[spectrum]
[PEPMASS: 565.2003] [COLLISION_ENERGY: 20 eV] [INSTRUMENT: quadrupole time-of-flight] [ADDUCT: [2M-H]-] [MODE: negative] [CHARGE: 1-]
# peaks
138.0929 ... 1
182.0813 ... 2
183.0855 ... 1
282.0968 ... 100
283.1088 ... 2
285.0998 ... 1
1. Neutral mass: 283.1031
2. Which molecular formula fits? C11H16F3NO4
3. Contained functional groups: carboxylic acid; amide; pyrrolidine; trifluoromethyl
4. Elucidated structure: CC1(C(=O)O)CCN(C(=O)CCOCC(F)(F)F)C1
